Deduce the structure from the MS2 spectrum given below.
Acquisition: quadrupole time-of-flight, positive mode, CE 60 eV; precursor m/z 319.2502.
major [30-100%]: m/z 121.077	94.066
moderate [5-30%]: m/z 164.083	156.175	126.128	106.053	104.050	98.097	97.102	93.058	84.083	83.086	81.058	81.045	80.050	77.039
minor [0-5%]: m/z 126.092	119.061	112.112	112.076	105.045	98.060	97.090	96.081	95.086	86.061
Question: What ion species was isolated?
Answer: [M+H]+
Question: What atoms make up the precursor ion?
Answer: C18H31N4O+
Question: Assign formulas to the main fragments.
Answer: 156.175 C10H22N+, 121.077 C7H9N2+, 94.066 C6H8N+
Question: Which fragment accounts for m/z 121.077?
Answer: C7H9N2+
Question: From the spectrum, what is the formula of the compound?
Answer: C18H30N4O
Question: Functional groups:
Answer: urea; pyrazole
Question: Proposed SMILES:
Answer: CCC1(CC)CCCN(C(=O)NC2CCc3[nH]ncc3C2)CC1
